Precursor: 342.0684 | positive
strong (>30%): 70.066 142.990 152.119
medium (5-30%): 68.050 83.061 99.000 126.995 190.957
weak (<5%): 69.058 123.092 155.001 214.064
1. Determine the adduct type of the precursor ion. [M+H]+
2. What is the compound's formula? C14H16ClN3O3S
3. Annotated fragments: 152.119 C8H14N3+, 99.000 C5H4Cl+, 70.066 C4H8N+
4. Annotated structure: Cc1cnn(C2CCN(S(=O)(=O)c3cccc(Cl)c3O)C2)c1
5. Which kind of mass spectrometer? Bruker timsTOF Pro 2
6. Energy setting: 40 eV
7. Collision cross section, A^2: 173.2
